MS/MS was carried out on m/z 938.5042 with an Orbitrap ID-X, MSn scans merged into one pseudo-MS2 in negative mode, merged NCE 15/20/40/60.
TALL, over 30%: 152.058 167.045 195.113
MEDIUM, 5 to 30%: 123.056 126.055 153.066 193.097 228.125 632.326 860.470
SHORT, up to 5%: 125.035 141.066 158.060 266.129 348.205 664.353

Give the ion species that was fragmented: [M+HCOO]-. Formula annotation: C50H67N7O8. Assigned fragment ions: 860.470 C49H62N7O7-; 195.113 C10H15N2O2-; 153.066 C7H9N2O2-. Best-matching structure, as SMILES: CC(C)C(NC(=O)OC)C(=O)N1CCCC1C(=O)Nc1ccc(C2CCC(c3ccc(NC(=O)C4CCCN4C(=O)C(NC(=O)OC)C(C)C)cc3)N2c2ccc(C(C)(C)C)cc2)cc1. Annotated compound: Ombitasvir.
